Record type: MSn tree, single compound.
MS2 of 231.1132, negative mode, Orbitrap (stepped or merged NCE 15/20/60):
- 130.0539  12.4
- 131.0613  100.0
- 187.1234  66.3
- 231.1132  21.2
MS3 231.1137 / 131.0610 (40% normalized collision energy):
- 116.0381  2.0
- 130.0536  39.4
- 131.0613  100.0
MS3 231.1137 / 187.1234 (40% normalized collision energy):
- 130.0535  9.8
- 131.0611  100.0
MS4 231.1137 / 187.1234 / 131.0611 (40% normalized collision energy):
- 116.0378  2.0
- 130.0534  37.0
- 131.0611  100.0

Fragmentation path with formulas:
C13H15N2O2-, minus C5H8O2 gives C8H7N2-
C13H15N2O2-, minus CO2 gives C12H15N2-, minus C4H8 gives C8H7N2-
Question: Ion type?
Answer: [M-H]-
Question: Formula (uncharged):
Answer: C13H16N2O2
Question: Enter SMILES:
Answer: Cc1nc2ccccc2n1C(C(=O)O)C(C)C
